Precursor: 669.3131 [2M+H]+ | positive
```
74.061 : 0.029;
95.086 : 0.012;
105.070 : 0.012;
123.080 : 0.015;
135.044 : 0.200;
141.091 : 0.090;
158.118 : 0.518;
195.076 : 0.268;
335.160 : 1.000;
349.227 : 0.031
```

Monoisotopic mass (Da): 334.1529. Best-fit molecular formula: C17H22N2O5. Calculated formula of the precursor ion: C34H45N4O10+. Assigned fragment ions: 335.160 C17H23N2O5+, 195.076 C9H11N2O3+, 158.118 C8H16NO2+, 141.091 C8H13O2+, 135.044 C8H7O2+. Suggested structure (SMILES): O=C(NCc1ccc2c(c1)OCO2)NC1CCOC2(CCOC2)C1. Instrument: Bruker timsTOF Pro 2. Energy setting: stepped 20/40/60 eV. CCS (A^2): 255.2.
